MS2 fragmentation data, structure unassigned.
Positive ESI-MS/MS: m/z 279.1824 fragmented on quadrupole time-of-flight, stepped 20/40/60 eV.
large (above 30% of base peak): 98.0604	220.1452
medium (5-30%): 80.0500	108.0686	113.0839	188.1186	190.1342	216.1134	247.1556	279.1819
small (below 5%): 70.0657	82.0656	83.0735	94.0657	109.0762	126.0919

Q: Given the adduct [M+H]+, what is the neutral mass? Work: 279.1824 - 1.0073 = 278.1751 Da.
Within 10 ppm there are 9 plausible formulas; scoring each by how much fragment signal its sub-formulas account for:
C11H23FN4O3 -1.1 ppm, 77%
C14H22N4O2 +3.0 ppm, 98%
C9H23ClN8 +6.1 ppm, 48%
Preferred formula C14H22N4O2 -- +3.0 ppm, RDBE 6, strongest fragment support.
Assigned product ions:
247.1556 C13H19N4O+, loss of methanol (CH4O)
220.1452 C12H18N3O+, loss of C2H5NO
188.1186 C11H14N3+, loss of C3H9NO2
98.0604 C5H8NO+, loss of C9H15N3O
80.0500 C5H6N+, loss of C9H17N3O2
Annotation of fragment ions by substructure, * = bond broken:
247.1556 *CC1(C(=O)NC)CCCN1Cc1cc(C)ncn1
220.1452 *C1(COC)CCCN1Cc1cc(C)ncn1
188.1186 *CC1(*)CCCN1Cc1cc(C)ncn1
The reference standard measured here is 2-(methoxymethyl)-N-methyl-1-[(6-methylpyrimidin-4-yl)methyl]pyrrolidine-2-carboxamide, C14H22N4O2, CNC(=O)C1(COC)CCCN1Cc1cc(C)ncn1.
